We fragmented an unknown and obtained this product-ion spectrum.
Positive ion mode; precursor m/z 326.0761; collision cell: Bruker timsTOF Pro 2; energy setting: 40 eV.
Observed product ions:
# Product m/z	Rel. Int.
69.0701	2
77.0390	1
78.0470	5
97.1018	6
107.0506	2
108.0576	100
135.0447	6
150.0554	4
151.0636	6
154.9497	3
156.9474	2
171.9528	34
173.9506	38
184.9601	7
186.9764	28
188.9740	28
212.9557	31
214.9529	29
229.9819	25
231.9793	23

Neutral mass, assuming [M+H]+: 326.0761 - 1.0073 = 325.0688 Da.
The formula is C15H20BrNO2 (+3.3 ppm, RDBE 6).
Main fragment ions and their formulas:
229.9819 C8H9BrNO2+, loss of C7H12
212.9557 C8H6BrO2+, loss of C7H15N
186.9764 C7H8BrO+, loss of C8H13NO
171.9528 C6H5BrO+, loss of C9H16NO
108.0576 C7H8O+, loss of C8H13BrNO
Give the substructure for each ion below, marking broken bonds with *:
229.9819 *NC(=O)c1cc(OC)ccc1Br
212.9557 *C(=O)c1cc(OC)ccc1Br
186.9764 *c1cc(OC)ccc1Br
171.9528 *Oc1ccc(Br)c(*)c1
The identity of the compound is COc1ccc(Br)c(C(=O)NC2CCC(C)CC2)c1, formula C15H20BrNO2.
